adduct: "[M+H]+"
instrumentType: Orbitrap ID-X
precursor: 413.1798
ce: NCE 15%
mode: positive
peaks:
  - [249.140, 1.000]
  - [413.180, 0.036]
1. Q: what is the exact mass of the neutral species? 412.1722
2. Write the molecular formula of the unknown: C19H23F3N4O3
3. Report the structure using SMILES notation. CCCCOc1ccc(NC(=O)N2CCC(c3nnc(C(F)(F)F)o3)CC2)cc1
